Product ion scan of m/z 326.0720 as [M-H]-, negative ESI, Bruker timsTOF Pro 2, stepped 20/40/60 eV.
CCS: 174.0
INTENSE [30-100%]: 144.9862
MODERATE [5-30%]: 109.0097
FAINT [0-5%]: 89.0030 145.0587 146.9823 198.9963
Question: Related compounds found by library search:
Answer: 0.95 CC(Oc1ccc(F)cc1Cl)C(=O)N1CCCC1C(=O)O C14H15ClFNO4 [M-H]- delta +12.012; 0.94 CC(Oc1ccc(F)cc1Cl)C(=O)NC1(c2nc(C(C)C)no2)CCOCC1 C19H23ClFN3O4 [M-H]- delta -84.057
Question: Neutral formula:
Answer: C14H15ClFN3O3
Question: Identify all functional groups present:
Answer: amide, benzene ring, aryl fluoride, aryl chloride
Question: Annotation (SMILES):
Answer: Cc1noc(C(C)NC(=O)C(C)Oc2ccc(F)cc2Cl)n1
